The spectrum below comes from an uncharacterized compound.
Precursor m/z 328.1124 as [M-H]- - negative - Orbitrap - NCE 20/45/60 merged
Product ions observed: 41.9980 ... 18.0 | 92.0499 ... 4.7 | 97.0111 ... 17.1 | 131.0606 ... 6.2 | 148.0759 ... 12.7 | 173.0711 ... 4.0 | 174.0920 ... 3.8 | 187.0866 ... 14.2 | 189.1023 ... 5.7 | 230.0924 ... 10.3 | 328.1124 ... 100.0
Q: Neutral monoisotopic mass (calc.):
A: 329.1198
Q: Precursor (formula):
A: C17H18N3O2S-
Q: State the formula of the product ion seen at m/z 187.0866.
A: C11H11N2O-
Q: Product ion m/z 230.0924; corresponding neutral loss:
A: C5H6S
Q: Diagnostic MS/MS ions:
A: 41.9980 = cyanate
Q: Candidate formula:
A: C17H19N3O2S
Q: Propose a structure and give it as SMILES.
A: CCC(=O)Nc1ccc(C(C)=NNC(=O)c2ccc(C)s2)cc1
